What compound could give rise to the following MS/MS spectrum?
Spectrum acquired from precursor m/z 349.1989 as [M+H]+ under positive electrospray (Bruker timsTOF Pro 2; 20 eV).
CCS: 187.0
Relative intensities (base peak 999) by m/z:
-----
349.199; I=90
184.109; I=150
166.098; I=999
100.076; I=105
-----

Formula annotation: C16H24N6O3. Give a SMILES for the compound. CCCc1cc(NC(=O)N2CC(OC)CC2c2nc(C)no2)n(C)n1.
